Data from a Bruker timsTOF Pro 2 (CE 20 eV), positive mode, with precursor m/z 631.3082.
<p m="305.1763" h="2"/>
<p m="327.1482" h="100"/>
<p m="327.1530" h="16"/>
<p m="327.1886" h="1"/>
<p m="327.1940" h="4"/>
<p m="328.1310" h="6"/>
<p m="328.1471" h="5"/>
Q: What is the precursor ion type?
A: [2M+Na]+
Q: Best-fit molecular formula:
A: C17H21FN2O2
Q: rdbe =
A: 8
